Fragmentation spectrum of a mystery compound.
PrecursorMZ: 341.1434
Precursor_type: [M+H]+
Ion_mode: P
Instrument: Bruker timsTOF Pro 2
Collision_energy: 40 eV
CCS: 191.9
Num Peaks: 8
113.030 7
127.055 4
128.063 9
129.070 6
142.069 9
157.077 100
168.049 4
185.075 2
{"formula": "C18H20N4OS", "groups": "amide; benzene ring; pyrazole; thiazole", "smiles": "c1cc(-c2ccn[nH]2)ccc1CNC(=O)c1sc(CCC)nc1C"}
